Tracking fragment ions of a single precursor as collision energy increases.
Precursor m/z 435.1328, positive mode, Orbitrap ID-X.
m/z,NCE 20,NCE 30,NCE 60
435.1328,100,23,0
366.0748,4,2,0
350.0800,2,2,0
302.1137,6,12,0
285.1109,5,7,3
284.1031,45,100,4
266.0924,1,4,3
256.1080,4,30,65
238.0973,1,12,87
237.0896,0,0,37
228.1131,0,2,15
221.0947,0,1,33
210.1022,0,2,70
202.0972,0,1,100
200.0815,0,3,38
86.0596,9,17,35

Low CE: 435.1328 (C19H23N4O6S+) most intense. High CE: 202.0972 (C11H12N3O+) most intense.
{"adduct": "[M+H]+", "fragments": "284.1031 C15H14N3O3+; 256.1080 C14H14N3O2+; 238.0973 C14H12N3O+; 228.1131 C13H14N3O+; 210.1022 C13H12N3+; 202.0972 C11H12N3O+; 200.0815 C11H10N3O+; 86.0596 C4H8NO+", "formula": "C19H22N4O6S", "smiles": "COc1ccc(-c2c(C)nn3c2NC(=O)CCC3=O)cc1S(=O)(=O)N1CCOCC1", "name": "3-[4-METHOXY-3-(MORPHOLINE-4-SULFONYL)PHENYL]-2-METHYL-4H,5H,6H,7H,8H-PYRAZOLO[1,5-A][1,3]DIAZEPINE-5,8-DIONE"}
